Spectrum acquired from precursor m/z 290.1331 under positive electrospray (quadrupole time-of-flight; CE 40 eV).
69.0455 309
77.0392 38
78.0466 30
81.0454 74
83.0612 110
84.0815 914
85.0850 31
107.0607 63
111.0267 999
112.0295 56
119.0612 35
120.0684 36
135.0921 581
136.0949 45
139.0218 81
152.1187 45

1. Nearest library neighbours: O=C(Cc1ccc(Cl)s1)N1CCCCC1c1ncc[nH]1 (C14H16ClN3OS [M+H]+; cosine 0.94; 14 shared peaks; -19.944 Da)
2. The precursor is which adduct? [M+H]+
3. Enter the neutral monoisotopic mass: 289.1249
4. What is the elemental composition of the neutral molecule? C15H19N3OS
5. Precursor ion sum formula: C15H20N3OS+
6. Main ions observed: 139.0218 C7H7OS+; 135.0921 C8H11N2+; 111.0267 C6H7S+; 107.0607 C6H7N2+; 84.0815 C5H10N+; 83.0612 C4H7N2+; 81.0454 C4H5N2+; 69.0455 C3H5N2+
7. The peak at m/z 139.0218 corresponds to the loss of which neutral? C8H13N3
8. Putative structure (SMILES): Cc1ccc(CC(=O)N2CCCCC2c2ncc[nH]2)s1
